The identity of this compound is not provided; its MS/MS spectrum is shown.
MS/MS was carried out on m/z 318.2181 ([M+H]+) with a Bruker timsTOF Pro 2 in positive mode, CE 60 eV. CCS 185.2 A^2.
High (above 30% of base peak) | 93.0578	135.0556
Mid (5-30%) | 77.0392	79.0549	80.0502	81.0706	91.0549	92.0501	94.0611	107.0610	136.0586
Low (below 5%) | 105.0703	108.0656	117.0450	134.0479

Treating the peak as [M+H]+ leaves a neutral of 318.2181 - 1.0073 = 317.2108 Da.
For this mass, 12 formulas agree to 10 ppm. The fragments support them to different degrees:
C18H27N3O2 +1.6 ppm, 97%
C16H32NO3P -3.6 ppm, 88%
C13H28ClN7 +4.3 ppm, 78%
C16H26F3N3 +9.3 ppm, 64%
C13H25F2N7 -9.9 ppm, 64%
The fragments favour C18H27N3O2 (+1.6 ppm; RDBE 7).
So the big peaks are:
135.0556 C7H7N2O+, loss of C11H21NO
107.0610 C6H7N2+, loss of C12H21NO2
93.0578 C6H7N+, loss of C12H21N2O2
92.0501 C6H6N+, loss of C12H22N2O2
91.0549 C7H7+, loss of C11H21N3O2
81.0706 C6H9+, loss of C12H19N3O2
80.0502 C5H6N+, loss of C13H22N2O2
79.0549 C6H7+, loss of C12H21N3O2
77.0392 C6H5+, loss of C12H23N3O2
Compound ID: 3-{3-ethoxyspiro[3.4]octan-1-yl}-3-methyl-1-[(pyridin-4-yl)methyl]urea; molecular formula C18H27N3O2; SMILES C1CCCC12C(OCC)CC2N(C)C(=O)NCc1ccncc1
